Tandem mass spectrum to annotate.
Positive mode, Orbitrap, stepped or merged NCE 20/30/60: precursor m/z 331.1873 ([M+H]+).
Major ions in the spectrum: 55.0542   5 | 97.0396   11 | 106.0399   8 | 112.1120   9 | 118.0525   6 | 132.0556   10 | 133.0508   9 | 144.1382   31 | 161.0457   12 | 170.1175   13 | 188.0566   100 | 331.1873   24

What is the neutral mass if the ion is [M+H]+? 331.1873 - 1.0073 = 330.1800 Da.
17 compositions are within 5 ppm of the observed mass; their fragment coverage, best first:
C16H22N6O2 -1.2 ppm, 100%
C12H27FN2O7 -0.6 ppm, 61%
C11H23ClN10 +1.4 ppm, 60%
C12H27FN2O7 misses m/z 133.0508; C16H22N6O2 gets it as C6H5N4+.
Looks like C16H22N6O2 is the answer: fragments fit, -1.2 ppm, RDBE 9.
Which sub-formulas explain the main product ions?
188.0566 C8H6N5O+, loss of C8H17NO
170.1175 C9H16NO2+, loss of C7H7N5
144.1382 C8H18NO+, loss of C8H5N5O
133.0508 C6H5N4+, loss of C10H18N2O2
112.1120 C7H14N+, loss of C9H9N5O2
97.0396 C4H5N2O+, loss of C12H18N4O
55.0542 C4H7+, loss of C12H16N6O2
Conclusion: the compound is c1(NC(=O)N2CCC(C)(COC)CC2)cnn(-c2ncccn2)c1, formula C16H22N6O2.
